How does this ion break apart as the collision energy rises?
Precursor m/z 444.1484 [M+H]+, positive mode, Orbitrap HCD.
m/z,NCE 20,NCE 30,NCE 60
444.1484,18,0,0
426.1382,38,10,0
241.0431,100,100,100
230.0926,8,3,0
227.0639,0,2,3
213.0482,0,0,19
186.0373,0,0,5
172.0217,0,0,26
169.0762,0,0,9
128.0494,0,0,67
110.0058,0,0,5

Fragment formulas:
426.1382 C24H20N5OS+, 241.0431 C13H9N2OS+, 213.0482 C12H9N2S+
Based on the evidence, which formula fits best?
C24H21N5O2S
What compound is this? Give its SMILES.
c1ccccc1-n1c(=O)c(NC(=O)c2cc3c(C)nn(-c4ccccc4)c3s2)c(C)n1C
